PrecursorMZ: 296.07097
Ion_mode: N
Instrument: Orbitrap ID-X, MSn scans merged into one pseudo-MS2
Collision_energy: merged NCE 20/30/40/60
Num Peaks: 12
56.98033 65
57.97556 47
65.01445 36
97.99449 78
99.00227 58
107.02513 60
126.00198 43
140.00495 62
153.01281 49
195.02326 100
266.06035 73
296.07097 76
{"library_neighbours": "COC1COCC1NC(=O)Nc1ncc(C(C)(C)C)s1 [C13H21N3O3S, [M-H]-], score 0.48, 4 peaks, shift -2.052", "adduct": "[M-H]-", "neutral_mass": "297.0783", "formula": "C12H15N3O4S", "fragments": "266.06035 C11H12N3O3S-, 195.02326 C8H7N2O2S-, 140.00495 C5H4N2OS-, 107.02513 C5H3N2O-, 97.99449 C3H2N2S-", "groups": "amide, alcohol, thiazole", "smiles": "CC(=O)N1CC(C(=O)Nc2ncc(C3(O)COC3)s2)C1"}
